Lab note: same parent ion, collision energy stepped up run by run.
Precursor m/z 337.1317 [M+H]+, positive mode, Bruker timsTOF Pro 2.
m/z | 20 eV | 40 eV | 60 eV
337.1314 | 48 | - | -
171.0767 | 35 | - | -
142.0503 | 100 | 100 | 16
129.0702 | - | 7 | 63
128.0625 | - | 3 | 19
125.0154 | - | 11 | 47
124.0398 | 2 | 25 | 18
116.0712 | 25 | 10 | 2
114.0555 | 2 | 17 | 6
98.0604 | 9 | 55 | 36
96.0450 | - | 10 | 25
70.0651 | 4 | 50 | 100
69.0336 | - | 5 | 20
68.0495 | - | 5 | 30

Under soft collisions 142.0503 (C6H8NO3+) leads; under hard collisions 70.0651 (C4H8N+) leads.
- Fragment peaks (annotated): 171.0767 C7H11N2O3+, 142.0503 C6H8NO3+, 129.0702 C10H9+, 128.0625 C10H8+, 125.0154 C7H6Cl+, 124.0398 C6H6NO2+, 116.0712 C5H10NO2+, 114.0555 C5H8NO2+
- Determine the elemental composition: C17H21ClN2O3
- Resolved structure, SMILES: O=C(O)C1CCN(C(=O)NCC(c2ccc(Cl)cc2)C2CC2)C1
